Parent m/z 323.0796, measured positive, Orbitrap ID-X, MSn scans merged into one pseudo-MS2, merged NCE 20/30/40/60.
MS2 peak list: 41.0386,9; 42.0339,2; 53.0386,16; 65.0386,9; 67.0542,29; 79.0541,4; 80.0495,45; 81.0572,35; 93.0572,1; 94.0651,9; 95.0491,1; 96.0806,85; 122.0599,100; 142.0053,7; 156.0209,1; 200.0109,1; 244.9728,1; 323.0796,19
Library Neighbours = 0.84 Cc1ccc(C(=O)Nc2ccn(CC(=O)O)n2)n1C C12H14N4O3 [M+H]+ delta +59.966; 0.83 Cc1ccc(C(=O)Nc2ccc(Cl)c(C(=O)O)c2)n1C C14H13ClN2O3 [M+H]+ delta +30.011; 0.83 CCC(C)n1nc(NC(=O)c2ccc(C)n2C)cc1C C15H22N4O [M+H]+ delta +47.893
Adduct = [M+H]+
Candidate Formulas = C15H15ClN2O4 (+0.9 ppm), C10H18ClF3N2O2S (-2.0 ppm), C9H16F2O10 (+3.6 ppm), C13H14N4O4S (-3.9 ppm); 41 CHNOPSFCl formulas within 5 ppm
Formula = C15H15ClN2O4
Smiles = c1(Cl)cc(NC(=O)c2cc(C)[nH]c2C)ccc1OCC(=O)O
Name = 2-[2-chloro-4-(2,5-dimethyl-1H-pyrrole-3-amido)phenoxy]acetic acid
